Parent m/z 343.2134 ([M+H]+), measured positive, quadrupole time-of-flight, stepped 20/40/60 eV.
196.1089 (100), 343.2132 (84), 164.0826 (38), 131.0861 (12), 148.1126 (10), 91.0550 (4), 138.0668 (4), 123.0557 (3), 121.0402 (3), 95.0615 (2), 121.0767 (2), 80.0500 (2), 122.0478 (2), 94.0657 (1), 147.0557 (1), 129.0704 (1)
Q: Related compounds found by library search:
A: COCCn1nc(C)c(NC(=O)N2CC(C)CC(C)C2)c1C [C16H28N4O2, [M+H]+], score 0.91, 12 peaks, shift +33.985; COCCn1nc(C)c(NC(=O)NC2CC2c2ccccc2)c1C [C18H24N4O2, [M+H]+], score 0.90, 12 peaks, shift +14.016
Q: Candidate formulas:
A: C19H26N4O2 (+1.6 ppm), C18H31ClN2O2 (-3.7 ppm), C14H27ClN8 (+4.1 ppm), C13H28F2N4O4 (-5.1 ppm); 33 CHNOPSFCl formulas within 10 ppm
Q: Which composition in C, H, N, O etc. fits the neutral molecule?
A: C19H26N4O2
Q: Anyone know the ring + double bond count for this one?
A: 9
Q: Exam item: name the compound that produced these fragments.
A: 1-ethyl-N-[1-(2-methoxyethyl)-3,5-dimethyl-1H-pyrazol-4-yl]-2,3-dihydro-1H-isoindole-2-carboxamide
Q: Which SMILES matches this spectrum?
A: c12ccccc1CN(C(=O)Nc1c(C)nn(CCOC)c1C)C2CC
